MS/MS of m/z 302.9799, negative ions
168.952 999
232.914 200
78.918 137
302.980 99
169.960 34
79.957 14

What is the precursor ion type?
[M-H]-
Give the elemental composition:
C10H13BrN2O2S
Chemical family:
Sulfanilides
Which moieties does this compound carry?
aniline nitrogen; sulfonamide; benzene ring; pyrrolidine; aryl bromide
Proposed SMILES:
O=S(=O)(Nc1ccc(Br)cc1)N1CCCC1
Instrument:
Orbitrap ID-X
CE:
NCE 45%
